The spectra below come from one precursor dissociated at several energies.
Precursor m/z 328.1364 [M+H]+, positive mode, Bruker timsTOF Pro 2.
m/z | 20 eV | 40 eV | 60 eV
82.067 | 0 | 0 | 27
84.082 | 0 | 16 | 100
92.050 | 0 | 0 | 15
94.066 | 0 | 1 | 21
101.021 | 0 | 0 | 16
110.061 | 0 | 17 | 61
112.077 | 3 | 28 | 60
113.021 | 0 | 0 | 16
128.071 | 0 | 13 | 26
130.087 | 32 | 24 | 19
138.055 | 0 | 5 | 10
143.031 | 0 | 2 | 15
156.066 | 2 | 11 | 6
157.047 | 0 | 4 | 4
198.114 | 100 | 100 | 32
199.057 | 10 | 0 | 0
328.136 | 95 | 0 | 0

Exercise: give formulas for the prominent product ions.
143.031 C7H5F2O+; 130.087 C6H12NO2+; 128.071 C6H10NO2+; 113.021 C6H3F2+; 112.077 C6H10NO+; 101.021 C5H3F2+; 84.082 C5H10N+; 82.067 C5H8N+
Identify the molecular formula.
C16H19F2NO4
Compound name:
1-[4-(2,4-difluorophenoxy)butanoyl]piperidine-4-carboxylic acid
Can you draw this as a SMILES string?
O=C(O)C1CCN(C(=O)CCCOc2ccc(F)cc2F)CC1
